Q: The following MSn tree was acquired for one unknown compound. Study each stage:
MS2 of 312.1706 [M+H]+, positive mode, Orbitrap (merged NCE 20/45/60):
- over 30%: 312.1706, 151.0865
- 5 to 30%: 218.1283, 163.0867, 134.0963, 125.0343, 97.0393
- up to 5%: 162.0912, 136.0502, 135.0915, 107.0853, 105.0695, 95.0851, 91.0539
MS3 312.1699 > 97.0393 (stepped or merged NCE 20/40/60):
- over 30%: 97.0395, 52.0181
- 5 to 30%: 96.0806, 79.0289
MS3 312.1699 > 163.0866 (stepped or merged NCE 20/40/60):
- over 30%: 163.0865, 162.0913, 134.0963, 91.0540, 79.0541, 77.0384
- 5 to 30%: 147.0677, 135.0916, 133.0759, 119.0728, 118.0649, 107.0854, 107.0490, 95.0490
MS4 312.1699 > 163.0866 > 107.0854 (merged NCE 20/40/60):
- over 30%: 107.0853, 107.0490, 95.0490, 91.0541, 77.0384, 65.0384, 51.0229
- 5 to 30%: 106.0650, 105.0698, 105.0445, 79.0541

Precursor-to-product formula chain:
C18H22N3O2+ -(C9H11NO)-> C9H11N2O+ -(CN2O)-> C8H11+
Q: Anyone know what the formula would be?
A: C18H21N3O2
Q: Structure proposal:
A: Cc1cccc(NC(=O)Cn2cnc3c(c2=O)CCCC3)c1C
